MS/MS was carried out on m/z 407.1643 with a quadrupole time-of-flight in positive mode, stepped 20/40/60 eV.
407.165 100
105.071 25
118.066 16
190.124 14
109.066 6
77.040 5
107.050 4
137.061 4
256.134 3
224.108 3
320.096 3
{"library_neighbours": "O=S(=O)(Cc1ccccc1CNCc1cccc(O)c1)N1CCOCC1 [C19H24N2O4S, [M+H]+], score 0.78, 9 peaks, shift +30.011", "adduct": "[M+H]+", "neutral_mass": "406.1562", "candidate_formulas": "C20H26N2O5S (+1.9 ppm), C25H23FO4 (-2.5 ppm), C10H24F2N8O5S (+2.9 ppm); 153 CHNOPSFCl formulas within 10 ppm", "formula": "C20H26N2O5S", "precursor_ion": "C20H27N2O5S+", "fragments": "190.124 C12H16NO+, 137.061 C8H9O2+, 118.066 C8H8N+, 109.066 C7H9O+, 107.050 C7H7O+, 105.071 C8H9+, 77.040 C6H5+", "diagnostic_ions": "77.040 = phenyl", "smiles": "COc1ccc(OC)c(S(=O)(=O)NCc2ccccc2CN2CCC(O)C2)c1"}
